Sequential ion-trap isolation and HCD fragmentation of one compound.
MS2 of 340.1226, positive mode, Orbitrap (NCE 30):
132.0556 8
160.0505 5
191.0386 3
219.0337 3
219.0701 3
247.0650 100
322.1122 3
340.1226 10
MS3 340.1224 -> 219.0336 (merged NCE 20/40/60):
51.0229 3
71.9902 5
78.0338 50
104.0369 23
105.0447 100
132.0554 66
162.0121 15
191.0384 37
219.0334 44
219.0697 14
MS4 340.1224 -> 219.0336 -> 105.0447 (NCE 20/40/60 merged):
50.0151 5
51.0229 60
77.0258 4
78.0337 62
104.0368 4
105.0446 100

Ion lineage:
C17H18N5OS+ -(C8H11N)-> C9H7N4OS+
adduct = [M+H]+
formula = C17H17N5OS
smiles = CCn1c(SCC(=O)Nc2ccccc2)nnc1-c1cccnc1
